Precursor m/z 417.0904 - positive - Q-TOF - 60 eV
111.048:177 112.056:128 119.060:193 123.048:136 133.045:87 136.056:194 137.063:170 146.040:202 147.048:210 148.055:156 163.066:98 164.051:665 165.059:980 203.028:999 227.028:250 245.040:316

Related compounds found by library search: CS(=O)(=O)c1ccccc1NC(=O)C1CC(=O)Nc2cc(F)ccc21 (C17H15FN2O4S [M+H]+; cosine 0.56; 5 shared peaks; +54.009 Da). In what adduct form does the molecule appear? [M+H]+. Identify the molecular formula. C18H16F4N2O3S. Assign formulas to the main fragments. 203.028 C7H8FN2O2S+, 164.051 C9H7FNO+, 148.055 C9H7FN+, 146.040 C9H5FN+, 136.056 C8H7FN+. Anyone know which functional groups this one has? lactam, sulfonamide, benzene ring, trifluoromethyl, aryl fluoride. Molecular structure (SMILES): CC(NS(=O)(=O)c1cc2c(cc1F)NC(=O)CC2)c1ccccc1C(F)(F)F.
